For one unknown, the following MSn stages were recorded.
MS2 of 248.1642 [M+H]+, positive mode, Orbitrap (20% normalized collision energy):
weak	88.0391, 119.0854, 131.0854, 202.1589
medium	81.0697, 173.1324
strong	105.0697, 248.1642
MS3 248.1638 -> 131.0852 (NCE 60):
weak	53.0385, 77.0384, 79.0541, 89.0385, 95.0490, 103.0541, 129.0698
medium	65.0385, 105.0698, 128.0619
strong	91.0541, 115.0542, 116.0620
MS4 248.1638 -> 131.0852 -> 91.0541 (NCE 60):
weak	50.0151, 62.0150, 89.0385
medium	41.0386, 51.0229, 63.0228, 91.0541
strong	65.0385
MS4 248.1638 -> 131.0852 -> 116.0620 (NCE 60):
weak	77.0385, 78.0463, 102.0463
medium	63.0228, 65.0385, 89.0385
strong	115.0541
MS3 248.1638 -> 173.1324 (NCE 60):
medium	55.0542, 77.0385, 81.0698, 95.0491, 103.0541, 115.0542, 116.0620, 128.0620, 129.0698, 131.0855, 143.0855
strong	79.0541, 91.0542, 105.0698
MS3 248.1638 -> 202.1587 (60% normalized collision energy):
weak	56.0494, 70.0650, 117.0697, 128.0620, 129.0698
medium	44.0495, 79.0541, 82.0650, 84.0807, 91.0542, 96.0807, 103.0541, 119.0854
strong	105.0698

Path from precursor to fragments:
C15H22NO2+ -(C5H11NO2)-> C10H11+ -(C3H4)-> C7H7+
C15H22NO2+ -(C5H11NO2)-> C10H11+ -(CH3)-> C9H8+
C15H22NO2+ -(C2H5NO2)-> C13H17+
C15H22NO2+ -(CH2O2)-> C14H20N+
1. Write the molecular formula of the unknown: C15H21NO2
2. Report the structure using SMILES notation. Cc1ccc(C2C(C)CCCN2CC(=O)O)cc1
